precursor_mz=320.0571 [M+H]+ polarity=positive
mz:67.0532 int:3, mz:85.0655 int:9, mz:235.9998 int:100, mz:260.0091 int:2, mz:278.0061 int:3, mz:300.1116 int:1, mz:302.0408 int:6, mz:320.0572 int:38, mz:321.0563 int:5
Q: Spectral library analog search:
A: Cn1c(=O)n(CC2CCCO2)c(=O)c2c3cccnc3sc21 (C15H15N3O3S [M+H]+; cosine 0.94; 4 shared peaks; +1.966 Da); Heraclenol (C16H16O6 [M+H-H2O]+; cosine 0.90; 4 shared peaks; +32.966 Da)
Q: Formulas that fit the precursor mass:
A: C10H13F4NO4S (-1.0 ppm), C10H14ClN5O3S (-2.4 ppm), C13H12F3NO3S (+2.6 ppm), C18H9NO5 (+5.5 ppm), C10H19ClFNO3S2 (+6.1 ppm); 69 CHNOPSFCl formulas within 10 ppm
Q: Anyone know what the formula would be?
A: C13H12F3NO3S
Q: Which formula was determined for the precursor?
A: C13H13F3NO3S+
Q: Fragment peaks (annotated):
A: 302.0408 C13H11F3NO2S+; 85.0655 C5H9O+; 67.0532 C5H7+
Q: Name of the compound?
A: 4-[(oxolan-2-yl)methanesulfonyl]-2-(trifluoromethyl)benzonitrile
Q: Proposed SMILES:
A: N#Cc1ccc(S(=O)(=O)CC2CCCO2)cc1C(F)(F)F
Q: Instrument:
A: Bruker timsTOF Pro 2
Q: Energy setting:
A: 20 eV
